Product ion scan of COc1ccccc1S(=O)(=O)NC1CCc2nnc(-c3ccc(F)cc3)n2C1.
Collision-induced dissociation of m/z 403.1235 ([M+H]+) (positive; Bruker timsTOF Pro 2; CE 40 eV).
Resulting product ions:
(77.039; 23) [C6H5+] (79.055; 18) [C6H7+] (122.041; 6) (123.045; 15) (171.012; 40) [C7H7O3S+] (177.070; 24) (190.078; 10) [C10H9FN3+] (202.078; 7) [C11H9FN3+] (204.093; 9) [C11H11FN3+] (216.094; 100) [C12H11FN3+] (231.104; 8) [C12H12FN4+] (403.123; 21) [C19H20FN4O3S+]
Collision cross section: 190.3
